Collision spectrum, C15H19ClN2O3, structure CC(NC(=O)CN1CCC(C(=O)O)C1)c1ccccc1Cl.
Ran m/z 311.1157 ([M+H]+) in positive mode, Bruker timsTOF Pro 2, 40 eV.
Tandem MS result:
{"mzs": [103.0546, 110.0603, 128.0712, 139.0314], "intensities": [10, 8, 100, 17], "assignment": ["C8H7+", "C6H8NO+", "C6H10NO2+", "C8H8Cl+"]}
